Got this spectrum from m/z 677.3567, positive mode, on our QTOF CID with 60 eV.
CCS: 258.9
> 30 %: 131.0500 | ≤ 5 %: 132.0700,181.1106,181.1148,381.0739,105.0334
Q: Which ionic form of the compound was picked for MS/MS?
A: [2M+H]+
Q: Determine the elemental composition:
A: C19H22N4O2
Q: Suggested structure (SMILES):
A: CN1C(=O)CC(CNCc2cc3ccccc3o2)C1c1cnn(C)c1
